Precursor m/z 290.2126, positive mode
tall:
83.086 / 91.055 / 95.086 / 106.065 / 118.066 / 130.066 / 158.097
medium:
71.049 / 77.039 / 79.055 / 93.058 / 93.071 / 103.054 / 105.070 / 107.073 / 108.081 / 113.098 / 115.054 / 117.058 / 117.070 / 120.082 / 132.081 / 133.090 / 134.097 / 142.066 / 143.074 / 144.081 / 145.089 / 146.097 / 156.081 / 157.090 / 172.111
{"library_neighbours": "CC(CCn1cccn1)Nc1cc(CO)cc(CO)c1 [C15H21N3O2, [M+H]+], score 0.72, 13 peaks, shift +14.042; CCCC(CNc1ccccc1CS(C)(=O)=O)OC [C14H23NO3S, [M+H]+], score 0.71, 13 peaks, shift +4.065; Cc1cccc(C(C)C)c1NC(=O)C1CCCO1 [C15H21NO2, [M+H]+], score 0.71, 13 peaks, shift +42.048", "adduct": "[M+H]+", "neutral_mass": "289.2042", "candidate_formulas": "C15H28FNO3 (0.0 ppm), C18H27NO2 (+4.0 ppm), C13H28ClN5 (+6.9 ppm), C13H25F2N5 (-8.6 ppm), C11H24FN7O (+9.3 ppm); 7 CHNOPSFCl formulas within 10 ppm", "formula": "C18H27NO2", "smiles": "CC(C)C1CCOC1C(=O)Nc1c(C)cccc1C(C)C", "instrument": "Bruker timsTOF Pro 2", "collision_energy": "60 eV", "ccs": "168.7"}
